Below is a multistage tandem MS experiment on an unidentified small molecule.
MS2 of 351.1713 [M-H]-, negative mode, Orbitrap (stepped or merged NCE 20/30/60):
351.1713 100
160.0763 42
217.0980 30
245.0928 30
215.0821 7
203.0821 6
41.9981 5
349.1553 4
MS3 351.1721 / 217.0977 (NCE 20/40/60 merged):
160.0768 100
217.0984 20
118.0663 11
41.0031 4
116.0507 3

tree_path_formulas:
C21H23N2O3-, minus C9H10O gives C12H13N2O2-
{"formula": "C21H24N2O3", "smiles": "CC(=O)N1CCc2cc(C(=O)NCC(O)c3cc(C)cc(C)c3)ccc21"}
